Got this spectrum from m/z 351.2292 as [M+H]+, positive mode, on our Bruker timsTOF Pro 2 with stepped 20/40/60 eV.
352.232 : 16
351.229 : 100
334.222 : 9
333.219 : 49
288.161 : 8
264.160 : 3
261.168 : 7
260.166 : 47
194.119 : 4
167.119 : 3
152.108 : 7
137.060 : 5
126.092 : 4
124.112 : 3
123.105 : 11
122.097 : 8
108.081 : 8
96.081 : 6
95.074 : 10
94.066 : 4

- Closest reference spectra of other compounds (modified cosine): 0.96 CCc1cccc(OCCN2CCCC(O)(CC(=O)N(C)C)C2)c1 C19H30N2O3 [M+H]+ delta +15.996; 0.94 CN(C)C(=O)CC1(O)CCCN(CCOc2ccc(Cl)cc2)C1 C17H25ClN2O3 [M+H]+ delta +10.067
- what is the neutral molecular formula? C19H30N2O4
- Give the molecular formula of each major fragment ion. 333.219 C19H29N2O3+, 260.166 C16H22NO2+, 123.105 C8H13N+
- Losses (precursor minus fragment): H2O (water) to 333.219
- Suggested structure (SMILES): CCOc1ccccc1OCCN1CCCC(O)(CC(=O)N(C)C)C1
- What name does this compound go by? 2-{1-[2-(2-ethoxyphenoxy)ethyl]-3-hydroxypiperidin-3-yl}-N,N-dimethylacetamide
